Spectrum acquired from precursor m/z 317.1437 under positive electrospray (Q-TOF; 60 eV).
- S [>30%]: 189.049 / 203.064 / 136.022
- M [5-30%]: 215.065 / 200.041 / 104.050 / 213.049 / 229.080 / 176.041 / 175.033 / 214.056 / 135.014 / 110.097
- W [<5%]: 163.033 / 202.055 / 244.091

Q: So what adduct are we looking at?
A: [M+H]+
Q: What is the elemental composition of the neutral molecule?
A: C16H20N4OS
Q: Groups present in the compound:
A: amide, tertiary amine, pyridine, piperidine, thiazole
Q: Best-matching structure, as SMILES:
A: CC(C(N)=O)N1CCC(c2nc(-c3ccncc3)cs2)CC1
Q: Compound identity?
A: 2-{4-[4-(pyridin-4-yl)-1,3-thiazol-2-yl]piperidin-1-yl}propanamide
